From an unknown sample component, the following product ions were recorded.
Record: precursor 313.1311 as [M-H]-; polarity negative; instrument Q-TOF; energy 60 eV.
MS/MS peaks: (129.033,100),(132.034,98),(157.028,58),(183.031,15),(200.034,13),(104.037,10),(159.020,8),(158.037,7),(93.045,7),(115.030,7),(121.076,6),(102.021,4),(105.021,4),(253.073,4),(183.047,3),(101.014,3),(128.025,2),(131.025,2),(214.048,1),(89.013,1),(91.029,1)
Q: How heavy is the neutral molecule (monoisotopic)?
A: 314.1379
Q: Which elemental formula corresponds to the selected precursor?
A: C16H17N4O3-
Q: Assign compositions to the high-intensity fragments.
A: 253.073 C13H9N4O2-; 183.031 C9H3N4O-; 132.034 C7H4N2O-; 121.076 C7H9N2-; 115.030 C7H3N2-; 93.045 C5H5N2-
Q: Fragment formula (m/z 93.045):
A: C5H5N2-
Q: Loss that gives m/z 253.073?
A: C3H8O
Q: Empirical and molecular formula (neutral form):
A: C16H18N4O3
Q: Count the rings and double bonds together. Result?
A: 10
Q: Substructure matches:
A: methoxy; benzene ring; imidazole
Q: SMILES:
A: COC1(c2noc(-c3cccc4[nH]c(=O)[nH]c34)n2)CCCCC1
Q: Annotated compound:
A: 4-[3-(1-methoxycyclohexyl)-1,2,4-oxadiazol-5-yl]-2,3-dihydro-1H-1,3-benzodiazol-2-one
